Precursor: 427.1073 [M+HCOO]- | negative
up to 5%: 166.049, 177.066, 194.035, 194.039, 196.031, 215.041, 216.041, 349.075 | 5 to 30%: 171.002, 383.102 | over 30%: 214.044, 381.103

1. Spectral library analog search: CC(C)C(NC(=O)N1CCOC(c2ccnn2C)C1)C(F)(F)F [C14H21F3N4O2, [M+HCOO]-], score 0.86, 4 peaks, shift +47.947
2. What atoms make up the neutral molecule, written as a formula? C18H20ClFN2O4
3. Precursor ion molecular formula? C19H21ClFN2O6-
4. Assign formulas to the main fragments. 381.103 C18H19ClFN2O4-; 214.044 C10H10ClFNO-; 171.002 C8H5ClFO-
5. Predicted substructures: methoxy; urea; benzene ring; morpholine; furan; aryl fluoride; aryl chloride
6. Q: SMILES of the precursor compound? COCC(NC(=O)N1CCOC(c2ccc(F)c(Cl)c2)C1)c1ccco1
7. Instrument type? Bruker timsTOF Pro 2
8. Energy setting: 20 eV
9. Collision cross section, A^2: 198.6
